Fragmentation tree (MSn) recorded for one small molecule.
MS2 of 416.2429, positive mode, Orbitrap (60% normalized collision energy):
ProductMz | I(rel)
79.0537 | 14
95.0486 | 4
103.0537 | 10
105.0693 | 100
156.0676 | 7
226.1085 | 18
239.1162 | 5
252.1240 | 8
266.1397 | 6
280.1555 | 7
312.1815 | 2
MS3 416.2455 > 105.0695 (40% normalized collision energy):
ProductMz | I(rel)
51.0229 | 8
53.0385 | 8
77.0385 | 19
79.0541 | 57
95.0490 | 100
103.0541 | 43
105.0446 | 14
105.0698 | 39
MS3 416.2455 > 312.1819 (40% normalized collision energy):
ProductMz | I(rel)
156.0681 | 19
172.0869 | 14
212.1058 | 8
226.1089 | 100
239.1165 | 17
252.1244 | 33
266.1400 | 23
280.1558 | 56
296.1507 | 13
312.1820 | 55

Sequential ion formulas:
C25H30N5O+ -(C17H21N5O)-> C8H9+
C25H30N5O+ -(C8H8)-> C17H22N5O+
Precursor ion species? [M+H]+. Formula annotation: C25H29N5O. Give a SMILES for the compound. COCC1CCN(c2nnc(-c3cn(C)c4ccccc34)n2CCc2ccccc2)C1.
